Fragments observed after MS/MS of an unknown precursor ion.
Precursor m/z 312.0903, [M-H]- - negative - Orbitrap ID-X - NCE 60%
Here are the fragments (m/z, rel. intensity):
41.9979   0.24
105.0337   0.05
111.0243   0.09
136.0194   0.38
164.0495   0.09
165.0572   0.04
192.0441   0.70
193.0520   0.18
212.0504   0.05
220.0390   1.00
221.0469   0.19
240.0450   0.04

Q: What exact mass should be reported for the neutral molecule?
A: 313.0975
Q: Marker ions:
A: 41.9979 = cyanate
Q: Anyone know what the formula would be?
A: C15H12FN5O2
Q: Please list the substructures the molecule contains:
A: amide; methoxy; benzene ring; aryl fluoride
Q: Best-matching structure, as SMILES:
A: COc1ccc(C(=O)Nc2cccc(-c3nn[nH]n3)c2)c(F)c1
